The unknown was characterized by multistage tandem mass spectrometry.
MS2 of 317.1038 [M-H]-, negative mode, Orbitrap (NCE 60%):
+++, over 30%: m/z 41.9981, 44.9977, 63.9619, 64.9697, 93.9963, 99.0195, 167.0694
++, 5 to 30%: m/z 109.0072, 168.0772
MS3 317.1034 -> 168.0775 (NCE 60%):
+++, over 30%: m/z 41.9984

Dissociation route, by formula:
C10H17N6O4S- -(C3H7N3O2S)-> C7H10N3O2-
Q: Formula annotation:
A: C10H18N6O4S
Q: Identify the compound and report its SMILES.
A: CNS(=O)(=O)N1CCN(C(=O)Cn2ncn(C)c2=O)CC1
